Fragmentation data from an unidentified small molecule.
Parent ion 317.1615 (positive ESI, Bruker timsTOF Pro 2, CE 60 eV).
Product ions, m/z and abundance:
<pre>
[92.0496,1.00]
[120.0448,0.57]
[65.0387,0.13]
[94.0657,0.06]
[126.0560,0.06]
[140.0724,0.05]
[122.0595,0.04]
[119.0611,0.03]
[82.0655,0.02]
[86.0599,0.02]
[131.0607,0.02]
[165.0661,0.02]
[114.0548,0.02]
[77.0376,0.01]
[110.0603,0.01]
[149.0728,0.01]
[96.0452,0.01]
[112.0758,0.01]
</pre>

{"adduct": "[M+H]+", "fragments": "140.0724 C7H10NO2+; 126.0560 C6H8NO2+; 120.0448 C7H6NO+; 94.0657 C6H8N+; 92.0496 C6H6N+", "formula": "C16H20N4O3", "rdbe": "9", "smiles": "CNC(=O)C1CC(=O)N(C2CN(C(=O)c3cnccc3C)C2)C1"}
